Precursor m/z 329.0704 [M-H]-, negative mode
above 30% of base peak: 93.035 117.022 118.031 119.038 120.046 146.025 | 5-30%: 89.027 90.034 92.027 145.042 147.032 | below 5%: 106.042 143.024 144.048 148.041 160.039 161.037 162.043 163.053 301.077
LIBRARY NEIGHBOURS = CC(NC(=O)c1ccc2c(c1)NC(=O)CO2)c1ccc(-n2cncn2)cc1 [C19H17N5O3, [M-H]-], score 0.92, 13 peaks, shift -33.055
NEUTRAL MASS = 330.0771
FORMULA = C17H15ClN2O3
RDBE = 11
SMILES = CC(NC(=O)c1ccc2c(c1)NC(=O)CO2)c1cccc(Cl)c1
INSTRUMENT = Bruker timsTOF Pro 2
COLLISION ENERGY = 60 eV
CCS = 188.2
